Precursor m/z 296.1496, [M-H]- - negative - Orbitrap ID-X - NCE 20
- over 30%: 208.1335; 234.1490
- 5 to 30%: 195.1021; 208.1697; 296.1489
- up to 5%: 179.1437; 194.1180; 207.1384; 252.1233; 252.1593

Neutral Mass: 297.1576
Precursor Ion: C15H22NO5-
Fragments: 234.1490 C14H20NO2-, 208.1697 C13H22NO-, 208.1335 C12H18NO2-
Formula: C15H23NO5
Rdbe: 5
Class: Amino acids, peptides, and analogues
Groups: carboxylic acid; imide; alcohol
Smiles: OC(C)C(C(=O)O)N1C(=O)C(C)=C(CCCCCC)C1=O
